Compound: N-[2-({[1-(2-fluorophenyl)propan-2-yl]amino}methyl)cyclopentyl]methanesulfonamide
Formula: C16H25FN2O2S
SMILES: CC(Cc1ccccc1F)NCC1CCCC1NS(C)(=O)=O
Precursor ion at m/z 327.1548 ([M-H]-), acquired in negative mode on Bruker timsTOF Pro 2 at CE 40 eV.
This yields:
# MZ	RA	label
109.0461	1.00	C7H6F-
217.1014	0.38	C9H17N2O2S-
191.0848	0.17	C7H15N2O2S-
160.0430	0.14	C6H10NO2S-
93.9982	0.10	CH4NO2S-
132.0819	0.04	C9H10N-
78.9747	0.02
